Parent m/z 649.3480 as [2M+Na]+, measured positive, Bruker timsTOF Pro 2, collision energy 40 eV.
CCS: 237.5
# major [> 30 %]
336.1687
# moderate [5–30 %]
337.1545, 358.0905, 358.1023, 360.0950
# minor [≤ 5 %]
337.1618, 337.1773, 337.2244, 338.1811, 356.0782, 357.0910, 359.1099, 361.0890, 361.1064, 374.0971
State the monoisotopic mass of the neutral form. 313.1790. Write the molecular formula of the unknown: C18H23N3O2. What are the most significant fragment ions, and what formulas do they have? 336.1687 C18H23N3NaO2+.
